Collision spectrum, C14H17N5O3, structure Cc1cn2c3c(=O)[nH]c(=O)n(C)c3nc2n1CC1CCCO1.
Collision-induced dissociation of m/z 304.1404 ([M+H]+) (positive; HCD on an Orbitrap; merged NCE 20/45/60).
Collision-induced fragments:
43.018 (144), 67.054 (50), 85.064 (51), 149.082 (70), 220.083 (210), 233.140 (47), 261.135 (104), 304.140 (999)
